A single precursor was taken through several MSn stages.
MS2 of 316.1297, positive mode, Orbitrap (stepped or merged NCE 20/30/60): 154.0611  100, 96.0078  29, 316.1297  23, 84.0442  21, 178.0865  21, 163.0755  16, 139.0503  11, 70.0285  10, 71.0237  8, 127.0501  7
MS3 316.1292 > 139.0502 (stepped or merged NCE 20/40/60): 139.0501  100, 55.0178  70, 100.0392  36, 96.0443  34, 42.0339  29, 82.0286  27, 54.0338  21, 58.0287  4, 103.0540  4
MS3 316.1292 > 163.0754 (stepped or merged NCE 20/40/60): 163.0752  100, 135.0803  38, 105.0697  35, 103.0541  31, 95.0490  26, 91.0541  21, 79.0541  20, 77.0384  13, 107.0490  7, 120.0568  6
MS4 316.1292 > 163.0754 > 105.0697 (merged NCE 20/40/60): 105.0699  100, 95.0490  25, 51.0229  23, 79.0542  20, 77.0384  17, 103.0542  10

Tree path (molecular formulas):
C16H18N3O4+ -(C10H11NO2)-> C6H7N2O2+
C16H18N3O4+ -(C6H7N3O2)-> C10H11O2+ -(C2H2O2)-> C8H9+
Q: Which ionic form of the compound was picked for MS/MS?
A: [M+H]+
Q: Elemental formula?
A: C16H17N3O4
Q: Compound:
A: 2-methoxy-N-[(4S)-6-methoxy-3,4-dihydro-2H-1-benzopyran-4-yl]pyrimidine-5-carboxamide
Q: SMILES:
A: COc1ccc2c(c1)C(NC(=O)c1cnc(OC)nc1)CCO2
